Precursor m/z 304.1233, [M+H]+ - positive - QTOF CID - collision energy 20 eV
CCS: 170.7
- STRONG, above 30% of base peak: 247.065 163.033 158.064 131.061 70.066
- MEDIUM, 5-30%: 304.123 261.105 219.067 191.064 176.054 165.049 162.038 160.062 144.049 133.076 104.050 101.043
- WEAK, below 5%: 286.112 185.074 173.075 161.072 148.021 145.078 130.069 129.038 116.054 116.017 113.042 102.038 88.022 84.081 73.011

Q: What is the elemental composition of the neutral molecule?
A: C14H17N5OS
Q: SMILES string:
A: C=CCNC(=O)C(C)SCc1nnnn1-c1ccccc1
